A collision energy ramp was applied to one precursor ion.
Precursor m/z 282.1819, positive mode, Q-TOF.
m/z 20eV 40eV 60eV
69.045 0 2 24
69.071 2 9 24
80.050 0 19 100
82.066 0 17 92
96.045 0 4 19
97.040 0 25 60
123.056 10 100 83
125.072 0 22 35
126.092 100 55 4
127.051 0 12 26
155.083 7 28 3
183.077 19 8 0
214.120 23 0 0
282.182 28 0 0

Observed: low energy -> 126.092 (C7H12NO+) base peak; high energy -> 80.050 (C5H6N+) base peak.
1. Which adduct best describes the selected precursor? [M+H]+
2. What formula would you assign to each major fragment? 214.120 C9H16N3O3+; 183.077 C8H11N2O3+; 155.083 C7H11N2O2+; 127.051 C5H7N2O2+; 126.092 C7H12NO+; 125.072 C6H9N2O+; 123.056 C6H7N2O+; 97.040 C4H5N2O+
3. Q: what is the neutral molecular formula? C14H23N3O3
4. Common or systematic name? N-cyclopentyl-N-methyl-3-oxo-octahydro-2H-pyrido[4,3-b][1,4]oxazine-6-carboxamide
5. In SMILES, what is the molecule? CN(C(=O)N1CCC2OCC(=O)NC2C1)C1CCCC1
